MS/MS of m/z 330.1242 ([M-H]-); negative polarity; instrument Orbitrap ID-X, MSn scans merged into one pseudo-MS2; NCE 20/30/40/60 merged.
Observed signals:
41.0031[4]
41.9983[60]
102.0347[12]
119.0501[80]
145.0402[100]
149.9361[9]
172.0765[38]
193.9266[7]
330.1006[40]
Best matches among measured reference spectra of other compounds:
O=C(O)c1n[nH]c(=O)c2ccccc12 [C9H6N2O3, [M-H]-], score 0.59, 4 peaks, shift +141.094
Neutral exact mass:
331.1321
Give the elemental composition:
C20H17N3O2
Assign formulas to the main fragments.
172.0765 C11H10NO-, 145.0402 C8H5N2O-, 119.0501 C8H7O-, 102.0347 C7H4N-, 41.9983 CNO-
How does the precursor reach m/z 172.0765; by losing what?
C9H6N2O
Output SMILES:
c1(-c2nc(CCNC(=O)c3cccc(C#N)c3)c(C)o2)ccccc1
